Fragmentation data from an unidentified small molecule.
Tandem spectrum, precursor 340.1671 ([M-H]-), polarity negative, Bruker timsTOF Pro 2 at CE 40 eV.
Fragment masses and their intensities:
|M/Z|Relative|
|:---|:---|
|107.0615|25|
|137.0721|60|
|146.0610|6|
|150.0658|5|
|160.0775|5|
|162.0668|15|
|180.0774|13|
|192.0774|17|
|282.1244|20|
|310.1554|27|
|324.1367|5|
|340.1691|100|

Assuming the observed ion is [M-H]-, M is 340.1671 + 1.0073 = 341.1744 Da.
Accurate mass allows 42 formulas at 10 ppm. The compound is C19H23N3O3 (+1.3 ppm, 10 rings plus double bonds).
Working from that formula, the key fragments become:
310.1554 C18H20N3O2-, loss of formaldehyde (CH2O)
282.1244 C16H16N3O2-, loss of C3H6O
192.0774 C9H10N3O2-, loss of C10H12O
180.0774 C8H10N3O2-, loss of C11H12O
162.0668 C8H8N3O-, loss of C11H14O2
137.0721 C7H9N2O-, loss of C12H13NO2
107.0615 C6H7N2-, loss of C13H15NO3
Likely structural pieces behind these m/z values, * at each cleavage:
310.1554 *c1ccc2c(c1)CCN(C(=O)c1c[nH]nc1C1CCOC1)CC2
282.1244 *C(*)c1n[nH]cc1C(=O)N1CCc2ccc(OC)cc2CC1
180.0774 *N(*)C(=O)c1c[nH]nc1C1CCOC1
137.0721 *c1c[nH]nc1C1CCOC1
Conclusion: 7-methoxy-3-[3-(oxolan-3-yl)-1H-pyrazole-4-carbonyl]-2,3,4,5-tetrahydro-1H-3-benzazepine, C19H23N3O3, COc1ccc2c(c1)CCN(C(=O)c1c[nH]nc1C1CCOC1)CC2.
